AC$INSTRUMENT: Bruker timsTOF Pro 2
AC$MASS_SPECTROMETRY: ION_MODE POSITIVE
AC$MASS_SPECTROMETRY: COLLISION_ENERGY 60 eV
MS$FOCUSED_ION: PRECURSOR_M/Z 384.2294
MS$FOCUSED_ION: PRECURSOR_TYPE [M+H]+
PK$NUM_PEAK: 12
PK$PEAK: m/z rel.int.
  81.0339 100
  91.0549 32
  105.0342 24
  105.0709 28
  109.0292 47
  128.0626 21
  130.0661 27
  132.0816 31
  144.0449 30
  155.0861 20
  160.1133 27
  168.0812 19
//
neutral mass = 383.2209
fragments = 160.1133 C11H14N+, 144.0449 C9H6NO+, 132.0816 C9H10N+, 130.0661 C9H8N+, 109.0292 C6H5O2+, 105.0709 C8H9+, 91.0549 C7H7+, 81.0339 C5H5O+
formula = C22H29N3O3
groups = amide; lactam; tertiary amine; benzene ring; furan
smiles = CCN(CC)Cc1ccc(C(=O)N2CCCNC(=O)C2Cc2ccccc2)o1
